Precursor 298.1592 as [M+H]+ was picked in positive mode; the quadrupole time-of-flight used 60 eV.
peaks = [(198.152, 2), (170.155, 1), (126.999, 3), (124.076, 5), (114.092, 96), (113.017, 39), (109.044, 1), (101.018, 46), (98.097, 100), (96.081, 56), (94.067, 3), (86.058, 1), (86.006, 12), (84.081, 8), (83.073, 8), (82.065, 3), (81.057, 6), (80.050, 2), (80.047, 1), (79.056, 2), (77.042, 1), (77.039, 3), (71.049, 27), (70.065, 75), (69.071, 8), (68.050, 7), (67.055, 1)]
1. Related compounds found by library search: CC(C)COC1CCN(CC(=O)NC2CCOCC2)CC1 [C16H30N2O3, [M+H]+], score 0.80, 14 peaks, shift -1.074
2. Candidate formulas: C14H23N3O2S (+2.8 ppm), C11H22ClF2N5 (-4.2 ppm), C16H21F2NO2 (-7.1 ppm), C11H27N3O2S2 (-8.6 ppm); 20 CHNOPSFCl formulas within 10 ppm
3. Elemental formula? C14H23N3O2S
4. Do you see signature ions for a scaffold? 84.081 = tetrahydropyridinium (piperidine type)
5. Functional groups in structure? amide, tertiary amine, piperidine, thiazole
6. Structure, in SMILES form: CC(C)COC1CCN(CC(=O)Nc2nccs2)CC1
